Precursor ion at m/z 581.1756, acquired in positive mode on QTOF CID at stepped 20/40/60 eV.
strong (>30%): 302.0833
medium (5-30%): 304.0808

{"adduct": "[2M+Na]+", "neutral_mass": "279.0929", "formula": "C14H17NO3S", "fragments": "302.0833 C14H17NNaO3S+"}
